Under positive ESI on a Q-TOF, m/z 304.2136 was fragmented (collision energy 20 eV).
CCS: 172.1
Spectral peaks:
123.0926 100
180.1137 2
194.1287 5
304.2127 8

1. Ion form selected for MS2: [M+H]+
2. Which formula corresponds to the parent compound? C16H25N5O
3. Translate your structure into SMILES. CCc1nn(C)cc1CNC1CCCOC1c1nccn1C
